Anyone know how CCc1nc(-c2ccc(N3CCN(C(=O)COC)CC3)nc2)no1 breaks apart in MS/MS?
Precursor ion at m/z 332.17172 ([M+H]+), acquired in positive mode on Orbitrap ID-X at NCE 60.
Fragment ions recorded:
BEGIN PEAKS
161.08215,100 (C8H9N4+)
45.03344,69 (C2H5O+)
116.07050,42 (C5H10NO2+)
217.10865,36 (C11H13N4O+)
187.09788,34 (C10H11N4+)
56.04937,31 (C3H6N+)
162.06624,24 (C8H8N3O+)
82.06494,20 (C5H8N+)
202.10865,15 (C10H12N5+)
135.06645,14
243.12407,13 (C13H15N4O+)
57.03337,12 (C3H5O+)
159.06652,12 (C8H7N4+)
188.08168,12 (C10H10N3O+)
204.12466,9 (C10H14N5+)
147.06650,8 (C7H7N4+)
146.07152,8 (C8H8N3+)
136.05045,7
68.04928,7 (C4H6N+)
END PEAKS
